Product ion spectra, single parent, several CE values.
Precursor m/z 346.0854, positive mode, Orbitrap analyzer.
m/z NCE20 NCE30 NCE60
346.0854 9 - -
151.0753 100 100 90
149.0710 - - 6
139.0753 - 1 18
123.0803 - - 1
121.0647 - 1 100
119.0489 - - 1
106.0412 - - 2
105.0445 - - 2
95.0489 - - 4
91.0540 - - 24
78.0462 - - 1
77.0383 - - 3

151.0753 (C9H11O2+) is most intense at low collision energy but is overtaken by 121.0647 (C8H9O+) at high collision energy.
Which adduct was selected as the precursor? [M+H]+. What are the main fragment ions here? 151.0753 C9H11O2+; 139.0753 C8H11O2+; 121.0647 C8H9O+; 91.0540 C7H7+. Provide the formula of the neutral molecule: C16H15N3O4S. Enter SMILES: COc1ccc(CNc2ncnc3c(C(=O)O)csc23)c(OC)c1.
